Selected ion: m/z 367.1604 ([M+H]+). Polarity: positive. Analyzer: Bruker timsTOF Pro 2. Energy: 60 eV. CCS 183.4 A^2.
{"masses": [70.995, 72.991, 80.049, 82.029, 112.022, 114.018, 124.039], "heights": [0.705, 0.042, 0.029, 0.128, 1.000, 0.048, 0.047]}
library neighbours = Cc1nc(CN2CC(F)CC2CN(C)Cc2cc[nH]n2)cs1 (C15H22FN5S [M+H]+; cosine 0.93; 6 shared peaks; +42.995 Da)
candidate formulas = C13H26ClF3N2O4 (-0.5 ppm), C17H23FN4O2S (+1.5 ppm), C10H24F2N4O8 (-8.5 ppm), C16H22F4N2O3 (-9.6 ppm); 85 CHNOPSFCl formulas within 10 ppm
formula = C17H23FN4O2S
fragments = 124.039 C6H6NO2+; 112.022 C5H6NS+; 82.029 C4H4NO+
smiles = C1C(F)CN(Cc2csc(C)n2)C1CN(C)C(=O)c1c(C)noc1C
